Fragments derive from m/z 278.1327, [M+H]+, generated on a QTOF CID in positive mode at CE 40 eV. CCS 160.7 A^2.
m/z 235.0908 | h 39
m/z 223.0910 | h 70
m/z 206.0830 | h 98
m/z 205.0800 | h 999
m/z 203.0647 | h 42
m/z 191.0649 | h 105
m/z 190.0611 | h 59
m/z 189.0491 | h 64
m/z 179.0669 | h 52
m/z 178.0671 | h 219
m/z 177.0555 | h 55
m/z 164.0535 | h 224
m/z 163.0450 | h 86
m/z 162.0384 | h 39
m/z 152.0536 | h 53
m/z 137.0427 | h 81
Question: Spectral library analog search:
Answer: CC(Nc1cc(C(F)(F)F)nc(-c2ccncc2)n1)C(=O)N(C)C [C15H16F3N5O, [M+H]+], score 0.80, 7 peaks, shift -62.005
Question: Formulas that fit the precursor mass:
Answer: C14H19N3OS (+1.9 ppm), C11H20FN3O2S (-2.2 ppm), C13H21ClFNO2 (+3.4 ppm), C15H20NO2P (+8.1 ppm); 21 CHNOPSFCl formulas within 10 ppm
Question: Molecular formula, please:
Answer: C14H19N3OS
Question: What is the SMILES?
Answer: N1(c2nc3c(C)cc(C)cc3s2)CCOC(CN)C1
